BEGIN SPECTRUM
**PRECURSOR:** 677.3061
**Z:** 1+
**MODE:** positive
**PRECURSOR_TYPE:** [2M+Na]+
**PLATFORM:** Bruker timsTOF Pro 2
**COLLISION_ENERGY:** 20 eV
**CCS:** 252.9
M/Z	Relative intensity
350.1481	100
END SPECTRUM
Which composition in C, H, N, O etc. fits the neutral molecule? C18H21N3O3
What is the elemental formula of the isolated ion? C36H42N6NaO6+
Can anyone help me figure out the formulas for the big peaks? 350.1481 C18H21N3NaO3+
